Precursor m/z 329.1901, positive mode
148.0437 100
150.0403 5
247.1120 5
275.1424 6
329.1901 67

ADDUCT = [M+H]+
FORMULA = C16H28N2O3S
RDBE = 4
SMILES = O=C(CN1CCS(=O)(=O)CC1)N(CC1CC1)C1CCCCC1
NAME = N-cyclohexyl-N-(cyclopropylmethyl)-2-(1,1-dioxo-1lambda6-thiomorpholin-4-yl)acetamide
INSTRUMENT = Bruker timsTOF Pro 2
COLLISION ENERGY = 20 eV
CCS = 186.4
